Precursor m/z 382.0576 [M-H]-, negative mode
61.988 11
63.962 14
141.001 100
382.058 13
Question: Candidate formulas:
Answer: C17H18FNO4S2 (-3.3 ppm), C19H12F2N3O2P (+3.5 ppm), C9H20ClF2N5O3S2 (-4.0 ppm); 84 CHNOPSFCl formulas within 5 ppm
Question: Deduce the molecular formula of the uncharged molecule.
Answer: C17H18FNO4S2
Question: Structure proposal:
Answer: O=S(=O)(c1ccccc1)C1CCN(S(=O)(=O)Cc2cccc(F)c2)C1
Question: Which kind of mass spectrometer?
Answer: Orbitrap ID-X
Question: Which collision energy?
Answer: merged NCE 20/30/60
